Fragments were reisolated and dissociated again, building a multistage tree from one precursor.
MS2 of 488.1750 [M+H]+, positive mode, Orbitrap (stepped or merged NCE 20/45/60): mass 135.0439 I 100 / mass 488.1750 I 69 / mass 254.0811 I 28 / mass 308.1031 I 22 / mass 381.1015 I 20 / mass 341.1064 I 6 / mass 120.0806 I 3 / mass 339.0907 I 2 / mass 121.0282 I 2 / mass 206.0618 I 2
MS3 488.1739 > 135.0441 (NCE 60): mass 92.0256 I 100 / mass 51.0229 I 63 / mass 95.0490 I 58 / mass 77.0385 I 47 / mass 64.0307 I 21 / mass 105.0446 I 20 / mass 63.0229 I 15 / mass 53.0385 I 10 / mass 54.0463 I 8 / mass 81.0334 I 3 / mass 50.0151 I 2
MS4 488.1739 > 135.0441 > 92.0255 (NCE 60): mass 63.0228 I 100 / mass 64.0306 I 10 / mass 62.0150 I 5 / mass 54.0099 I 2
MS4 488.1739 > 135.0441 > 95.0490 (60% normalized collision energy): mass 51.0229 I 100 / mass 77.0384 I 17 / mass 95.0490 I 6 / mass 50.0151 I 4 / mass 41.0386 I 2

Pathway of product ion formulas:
C26H26N5O3S+ -(C18H19N5OS)-> C8H7O2+ -(C2H3O)-> C6H4O+
C26H26N5O3S+ -(C18H19N5OS)-> C8H7O2+ -(C2O)-> C6H7O+
Best-fit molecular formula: C26H25N5O3S. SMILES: COc1ccccc1C(=O)Nc1ccc(-c2nnc(SCC(=O)Nc3ccc(C)cc3)n2C)cc1.
